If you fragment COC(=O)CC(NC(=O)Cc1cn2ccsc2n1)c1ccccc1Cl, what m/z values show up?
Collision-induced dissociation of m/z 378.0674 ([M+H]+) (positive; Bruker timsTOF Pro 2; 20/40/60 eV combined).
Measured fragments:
111.0016; 10
137.0174; 100
155.0265; 49
164.0282; 8
165.0120; 30
182.0391; 32
304.0310; 7
378.0685; 40
Collision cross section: 187.5
